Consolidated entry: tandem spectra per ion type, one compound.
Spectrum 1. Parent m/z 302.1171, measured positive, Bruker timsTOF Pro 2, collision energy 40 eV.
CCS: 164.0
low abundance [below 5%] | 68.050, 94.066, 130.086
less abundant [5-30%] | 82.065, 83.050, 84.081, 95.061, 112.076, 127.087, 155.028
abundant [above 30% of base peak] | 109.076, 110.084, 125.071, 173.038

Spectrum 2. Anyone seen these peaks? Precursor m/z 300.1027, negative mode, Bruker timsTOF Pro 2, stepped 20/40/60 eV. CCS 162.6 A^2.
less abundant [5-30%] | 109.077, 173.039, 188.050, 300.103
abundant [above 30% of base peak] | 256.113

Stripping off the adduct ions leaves 301.1098 from 302.1171 as [M+H]+, 301.1100 from 300.1027 as [M-H]-.
Formula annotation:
C12H19N3O4S
Determine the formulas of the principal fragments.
from the [M+H]+ precursor, 173.038 C6H9N2O2S+; 112.076 C6H10NO+; 110.084 C6H10N2+; 109.076 C6H9N2+; 84.081 C5H10N+
Compound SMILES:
Cc1nn(C)c(C)c1S(=O)(=O)N1CC(C)C(C(=O)O)C1
